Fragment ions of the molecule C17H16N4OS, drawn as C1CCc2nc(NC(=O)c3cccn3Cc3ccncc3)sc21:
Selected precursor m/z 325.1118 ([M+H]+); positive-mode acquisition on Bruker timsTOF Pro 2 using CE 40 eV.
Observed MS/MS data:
[92.0508,12] [C6H6N+] | [130.0660,5] | [141.0493,2] [C6H9N2S+] | [156.0689,4] [C10H8N2+] | [157.0769,11] [C10H9N2+] | [158.0606,3] | [167.0281,6] [C7H7N2OS+] | [184.0638,12] [C11H8N2O+] | [185.0716,100] [C11H9N2O+]
Collision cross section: 180.5
